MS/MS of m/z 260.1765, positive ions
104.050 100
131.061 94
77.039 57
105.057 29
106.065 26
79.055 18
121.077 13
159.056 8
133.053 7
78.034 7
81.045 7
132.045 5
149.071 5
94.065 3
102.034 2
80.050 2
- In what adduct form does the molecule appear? [M+H]+
- Candidate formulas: C12H22FN3O2 (-1.5 ppm), C15H21N3O (+2.9 ppm), C13H26NO2P (-3.4 ppm), C14H26ClNO (-4.1 ppm), C10H21F4N3 (+8.0 ppm); 6 CHNOPSFCl formulas within 10 ppm
- Elemental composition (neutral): C15H21N3O
- Anyone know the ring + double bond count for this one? 7
- Can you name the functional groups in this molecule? amide; pyridine; imidazole
- Proposed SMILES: Cc1c(C(=O)NC(C)C(C)(C)C)ccc2cncn12
- MS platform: Bruker timsTOF Pro 2
- Energy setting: 60 eV
- Collision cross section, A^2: 170.2
